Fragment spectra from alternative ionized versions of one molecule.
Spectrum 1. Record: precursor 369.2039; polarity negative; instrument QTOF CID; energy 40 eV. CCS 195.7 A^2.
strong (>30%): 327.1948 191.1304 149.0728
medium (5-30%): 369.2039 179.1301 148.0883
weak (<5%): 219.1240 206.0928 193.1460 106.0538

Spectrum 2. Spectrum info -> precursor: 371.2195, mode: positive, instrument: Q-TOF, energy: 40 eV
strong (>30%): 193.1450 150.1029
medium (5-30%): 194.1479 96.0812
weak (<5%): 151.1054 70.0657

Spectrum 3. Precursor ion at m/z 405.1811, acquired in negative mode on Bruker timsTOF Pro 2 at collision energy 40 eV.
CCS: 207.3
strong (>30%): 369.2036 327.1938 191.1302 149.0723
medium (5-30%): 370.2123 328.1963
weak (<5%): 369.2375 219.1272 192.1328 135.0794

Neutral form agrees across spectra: 370.2112 from 369.2039 as [M-H]-; 370.2122 from 371.2195 as [M+H]+; 370.2117 from 405.1811 as [M+Cl]-.
Composition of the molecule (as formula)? C19H26N6O2. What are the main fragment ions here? from the [M+Cl]- precursor, 370.2123 C19H26N6O2-, 369.2036 C19H25N6O2-, 327.1938 C17H23N6O-, 191.1302 C10H15N4-, 149.0723 C8H9N2O-. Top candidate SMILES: CCc1nc(C2CCN(CC(=O)Nc3ccc(NC(C)=O)cc3)CC2)n[nH]1.
